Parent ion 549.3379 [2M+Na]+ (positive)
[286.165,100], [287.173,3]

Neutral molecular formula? C13H21N5O
For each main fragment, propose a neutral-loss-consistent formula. 286.165 C13H21N5NaO+
MS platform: Bruker timsTOF Pro 2
Collision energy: 20 eV
Collision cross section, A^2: 225.8
